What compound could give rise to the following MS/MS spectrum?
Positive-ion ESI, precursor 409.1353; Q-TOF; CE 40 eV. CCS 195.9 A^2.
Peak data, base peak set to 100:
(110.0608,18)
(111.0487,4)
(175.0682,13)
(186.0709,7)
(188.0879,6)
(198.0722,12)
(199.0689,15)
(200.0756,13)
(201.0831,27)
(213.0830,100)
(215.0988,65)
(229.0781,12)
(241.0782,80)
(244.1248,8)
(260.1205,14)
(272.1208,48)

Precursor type [M+H]+; M(neutral) = 409.1353 - 1.0073 = 408.1280 Da.
How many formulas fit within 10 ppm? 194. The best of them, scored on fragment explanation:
C19H17FN8S -0.2 ppm, 100%
C13H16F4N8O3 -0.3 ppm, 100%
C23H18F2N2O3 -1.3 ppm, 100%
C26H17FN2O2 +1.5 ppm, 100%
C18H21FN4O4S +3.1 ppm, 100%
Coverage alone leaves C18H21FN4O4S and C19H17FN8S tied. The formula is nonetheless C18H21FN4O4S (+3.1 ppm, RDBE 10).
Explaining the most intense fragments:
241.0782 C14H10FN2O+, loss of C4H12N2O3S
229.0781 C13H10FN2O+, loss of C5H12N2O3S
215.0988 C13H12FN2+, loss of C5H10N2O4S
213.0830 C13H10FN2+, loss of C5H12N2O4S
201.0831 C12H10FN2+, loss of C6H12N2O4S
198.0722 C13H9FN+, loss of C5H13N3O4S
175.0682 C10H8FN2+, loss of C8H14N2O4S
Candidate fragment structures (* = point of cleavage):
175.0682 *C(*)c1cnn(-c2ccc(F)cc2)c1
Confirmed: CN1C(=O)CC(CNC(=O)CS(C)(=O)=O)C1c1cnn(-c2ccc(F)cc2)c1 (C18H21FN4O4S).
